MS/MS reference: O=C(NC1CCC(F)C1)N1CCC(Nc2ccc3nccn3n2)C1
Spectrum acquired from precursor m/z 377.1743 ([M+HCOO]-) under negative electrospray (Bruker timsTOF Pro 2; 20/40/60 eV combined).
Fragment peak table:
strong (>30%): 202.110
medium (5-30%): 331.169 118.041 133.052
weak (<5%): 200.094
